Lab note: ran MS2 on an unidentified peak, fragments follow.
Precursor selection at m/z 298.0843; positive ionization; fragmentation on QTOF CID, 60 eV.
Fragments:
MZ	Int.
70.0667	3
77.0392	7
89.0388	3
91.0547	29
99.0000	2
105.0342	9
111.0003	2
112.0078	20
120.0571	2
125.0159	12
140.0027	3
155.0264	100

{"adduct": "[M+H]+", "neutral_mass": "297.0768", "formula": "C14H16ClNO4", "groups": "carboxylic acid; amide; methoxy; benzene ring; aryl chloride", "smiles": "COc1ccc(CC(=O)NC2(C(=O)O)CCC2)c(Cl)c1"}
